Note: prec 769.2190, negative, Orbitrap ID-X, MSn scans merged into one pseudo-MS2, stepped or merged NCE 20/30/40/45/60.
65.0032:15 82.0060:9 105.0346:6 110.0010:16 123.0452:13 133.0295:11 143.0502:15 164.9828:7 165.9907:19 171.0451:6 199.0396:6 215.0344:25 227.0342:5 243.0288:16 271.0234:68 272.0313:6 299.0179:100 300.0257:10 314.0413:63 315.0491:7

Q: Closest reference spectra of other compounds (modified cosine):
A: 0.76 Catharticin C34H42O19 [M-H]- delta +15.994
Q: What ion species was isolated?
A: [M-H]-
Q: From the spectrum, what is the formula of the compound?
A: C34H42O20
Q: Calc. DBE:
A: 14
Q: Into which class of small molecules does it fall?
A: Flavonoid glycosides
Q: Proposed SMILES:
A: COc1c(O)cc2oc(-c3ccc(O)cc3)c(OC3OC(COC4OC(C)C(O)C(O)C4O)C(O)C(O)C3OC3OC(C)C(O)C(O)C3O)c(=O)c2c1O
